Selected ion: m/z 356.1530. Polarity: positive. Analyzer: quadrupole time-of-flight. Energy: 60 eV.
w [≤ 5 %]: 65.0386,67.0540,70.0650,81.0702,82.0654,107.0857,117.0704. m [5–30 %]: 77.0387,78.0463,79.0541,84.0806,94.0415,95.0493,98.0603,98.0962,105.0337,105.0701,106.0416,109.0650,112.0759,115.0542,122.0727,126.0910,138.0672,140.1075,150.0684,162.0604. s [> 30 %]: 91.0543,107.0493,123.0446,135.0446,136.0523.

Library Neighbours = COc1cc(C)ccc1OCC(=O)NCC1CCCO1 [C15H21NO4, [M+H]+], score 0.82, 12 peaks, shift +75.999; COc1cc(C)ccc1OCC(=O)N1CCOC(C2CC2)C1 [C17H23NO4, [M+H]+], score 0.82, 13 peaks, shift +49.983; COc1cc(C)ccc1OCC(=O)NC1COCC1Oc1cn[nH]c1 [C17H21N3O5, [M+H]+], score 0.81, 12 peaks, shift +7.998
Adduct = [M+H]+
Candidate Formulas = C17H25NO5S (+1.1 ppm), C10H23ClFN9S (-3.5 ppm), C23H18FN3 (-7.7 ppm), C14H29NO5S2 (-8.4 ppm); 56 CHNOPSFCl formulas within 10 ppm
Formula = C17H25NO5S
Rdbe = 6
Groups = amide; sulfone; methoxy; benzene ring
Smiles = CCN(C(=O)C(C)Oc1ccc(C)cc1OC)C1CCS(=O)(=O)C1
Name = N-(1,1-dioxo-1lambda6-thiolan-3-yl)-N-ethyl-2-(2-methoxy-4-methylphenoxy)propanamide
